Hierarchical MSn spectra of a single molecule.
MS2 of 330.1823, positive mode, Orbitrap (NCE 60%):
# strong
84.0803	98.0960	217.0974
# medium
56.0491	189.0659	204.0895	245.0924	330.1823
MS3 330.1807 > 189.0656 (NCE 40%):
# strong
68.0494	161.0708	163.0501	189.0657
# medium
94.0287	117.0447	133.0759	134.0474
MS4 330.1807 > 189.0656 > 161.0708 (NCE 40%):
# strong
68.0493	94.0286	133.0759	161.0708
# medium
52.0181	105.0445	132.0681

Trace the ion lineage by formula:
C18H24N3O3+ -(C8H15NO)-> C10H9N2O2+ -(CO)-> C9H9N2O+
- What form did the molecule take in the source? [M+H]+
- Proposed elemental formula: C18H23N3O3
- Can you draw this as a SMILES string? CCc1nc2cc3c(cc2n1CC(=O)N1CCCCC1)OCCO3
